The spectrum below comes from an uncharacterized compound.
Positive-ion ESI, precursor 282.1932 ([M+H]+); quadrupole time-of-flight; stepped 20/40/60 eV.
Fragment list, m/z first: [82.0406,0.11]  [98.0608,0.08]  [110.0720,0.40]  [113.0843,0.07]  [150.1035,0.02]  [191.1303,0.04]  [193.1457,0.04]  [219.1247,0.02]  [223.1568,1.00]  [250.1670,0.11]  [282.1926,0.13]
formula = C13H23N5O2
smiles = CCn1ncc(CN2CCCC2(COC)C(=O)NC)n1
name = 1-[(2-ethyl-2H-1,2,3-triazol-4-yl)methyl]-2-(methoxymethyl)-N-methylpyrrolidine-2-carboxamide
